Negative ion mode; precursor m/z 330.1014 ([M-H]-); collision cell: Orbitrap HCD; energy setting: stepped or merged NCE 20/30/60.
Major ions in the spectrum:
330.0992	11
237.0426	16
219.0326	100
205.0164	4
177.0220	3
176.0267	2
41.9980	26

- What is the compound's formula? C17H18ClN3O2
- What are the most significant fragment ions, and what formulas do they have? 219.0326 C11H8ClN2O-; 205.0164 C10H6ClN2O-; 177.0220 C9H6ClN2-; 41.9980 CNO-
- rdbe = 10
- Which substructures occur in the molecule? amide; benzene ring; pyrimidine; aryl chloride
- What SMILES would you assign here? O=C(Cn1cnc(-c2ccc(Cl)cc2)cc1=O)NC1CCCC1
